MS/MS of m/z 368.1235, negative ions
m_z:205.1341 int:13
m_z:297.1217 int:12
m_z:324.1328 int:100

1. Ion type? [M-H]-
2. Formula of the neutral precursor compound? C17H18F3N3O3
3. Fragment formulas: 324.1328 C16H17F3N3O-
4. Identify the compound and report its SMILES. CCN(C(=O)c1ccc(-n2ncc(C(=O)O)c2C(F)(F)F)cc1)C(C)C
5. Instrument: Bruker timsTOF Pro 2
6. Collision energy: stepped 20/40/60 eV
7. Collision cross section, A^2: 205.4
